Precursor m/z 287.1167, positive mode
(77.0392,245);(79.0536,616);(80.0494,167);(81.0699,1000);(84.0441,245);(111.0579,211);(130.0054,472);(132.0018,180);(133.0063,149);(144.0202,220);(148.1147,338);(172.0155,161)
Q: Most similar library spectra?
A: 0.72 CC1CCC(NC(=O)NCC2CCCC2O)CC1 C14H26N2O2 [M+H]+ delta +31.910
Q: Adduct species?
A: [M+H]+
Q: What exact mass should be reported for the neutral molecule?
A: 286.1084
Q: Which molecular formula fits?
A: C13H19ClN2O3
Q: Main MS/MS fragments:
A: 84.0441 C4H6NO+, 81.0699 C6H9+, 80.0494 C5H6N+, 77.0392 C6H5+
Q: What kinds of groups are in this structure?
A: amide; alcohol; aryl chloride
Q: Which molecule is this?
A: 3-(5-chloro-3-methyl-1,2-oxazol-4-yl)-N-[2-(1-hydroxycyclobutyl)ethyl]propanamide
Q: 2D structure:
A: Cc1noc(Cl)c1CCC(=O)NCCC1(O)CCC1
Q: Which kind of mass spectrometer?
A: Bruker timsTOF Pro 2
Q: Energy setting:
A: 40 eV
Q: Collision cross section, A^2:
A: 161.0
